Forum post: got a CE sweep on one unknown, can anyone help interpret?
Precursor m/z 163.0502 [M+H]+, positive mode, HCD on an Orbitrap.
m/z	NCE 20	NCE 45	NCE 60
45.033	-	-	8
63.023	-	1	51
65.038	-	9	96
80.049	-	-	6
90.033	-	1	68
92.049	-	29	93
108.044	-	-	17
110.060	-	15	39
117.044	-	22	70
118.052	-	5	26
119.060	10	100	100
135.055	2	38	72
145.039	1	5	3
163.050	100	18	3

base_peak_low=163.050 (C8H7N2O2+); base_peak_high=119.060 (C7H7N2+)
FORMULA: C8H6N2O2
SMILES: O=C(O)c1cnc2[nH]ccc2c1
